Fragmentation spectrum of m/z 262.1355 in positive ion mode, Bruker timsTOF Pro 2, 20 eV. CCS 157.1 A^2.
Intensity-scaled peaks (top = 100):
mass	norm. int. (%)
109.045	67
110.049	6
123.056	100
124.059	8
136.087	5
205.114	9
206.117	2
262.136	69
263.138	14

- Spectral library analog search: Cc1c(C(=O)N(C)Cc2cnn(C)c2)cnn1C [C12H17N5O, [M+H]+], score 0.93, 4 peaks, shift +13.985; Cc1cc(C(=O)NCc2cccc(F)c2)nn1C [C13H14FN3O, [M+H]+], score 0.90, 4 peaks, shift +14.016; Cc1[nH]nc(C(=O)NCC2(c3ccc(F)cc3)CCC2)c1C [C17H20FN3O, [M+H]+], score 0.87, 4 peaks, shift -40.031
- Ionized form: [M+H]+
- Neutral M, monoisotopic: 261.1277
- Based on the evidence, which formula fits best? C14H16FN3O
- SMILES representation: Cc1c(C(=O)N(C)Cc2ccccc2F)cnn1C
